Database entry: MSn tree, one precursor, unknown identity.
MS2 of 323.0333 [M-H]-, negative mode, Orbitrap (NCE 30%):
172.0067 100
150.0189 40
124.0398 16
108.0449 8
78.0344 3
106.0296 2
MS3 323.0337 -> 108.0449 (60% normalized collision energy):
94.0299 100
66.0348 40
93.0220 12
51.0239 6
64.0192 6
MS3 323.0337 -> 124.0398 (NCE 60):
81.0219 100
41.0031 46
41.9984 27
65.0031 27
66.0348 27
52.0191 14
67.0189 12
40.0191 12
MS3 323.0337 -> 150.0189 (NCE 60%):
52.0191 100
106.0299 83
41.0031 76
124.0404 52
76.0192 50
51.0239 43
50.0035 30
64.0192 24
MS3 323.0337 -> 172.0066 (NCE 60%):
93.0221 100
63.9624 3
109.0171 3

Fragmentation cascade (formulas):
C13H11N2O6S- -(C7H5NO5S)-> C6H6NO-
C13H11N2O6S- -(C7H5NO4S)-> C6H6NO2-
C13H11N2O6S- -(C6H7NO3S)-> C7H4NO3-
C13H11N2O6S- -(C7H5NO3)-> C6H6NO3S-
Molecular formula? C13H12N2O6S. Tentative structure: c1(OC)cncc(S(=O)(=O)Nc2ccc(C(=O)O)cc2O)c1.
